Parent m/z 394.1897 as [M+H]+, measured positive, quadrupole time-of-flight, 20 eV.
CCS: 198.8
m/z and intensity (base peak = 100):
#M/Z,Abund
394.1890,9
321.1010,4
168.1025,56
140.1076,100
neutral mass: 393.1819
candidate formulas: C20H28ClN3O3 (+1.3 ppm), C21H23N5O3 (+5.9 ppm), C21H31NO2S2 (+7.1 ppm); 82 CHNOPSFCl formulas within 10 ppm
formula: C20H28ClN3O3
fragments: 321.1010 C16H18ClN2O3+, 168.1025 C9H14NO2+, 140.1076 C8H14NO+
rdbe: 8
name: 2-chloro-N,N-diethyl-4-[3-methyl-2-(2-oxopyrrolidin-1-yl)butanamido]benzamide
smiles: c1c(NC(=O)C(C(C)C)N2CCCC2=O)ccc(C(=O)N(CC)CC)c1Cl
